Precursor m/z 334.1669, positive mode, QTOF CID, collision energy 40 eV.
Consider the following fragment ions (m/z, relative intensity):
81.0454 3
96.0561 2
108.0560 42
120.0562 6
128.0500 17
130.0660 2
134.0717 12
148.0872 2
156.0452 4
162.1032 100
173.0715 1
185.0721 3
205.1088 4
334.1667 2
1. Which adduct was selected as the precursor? [M+H]+
2. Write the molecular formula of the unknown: C19H19N5O
3. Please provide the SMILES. O=C(NCC1CCCN1c1cccnn1)c1ccc2ccccc2n1
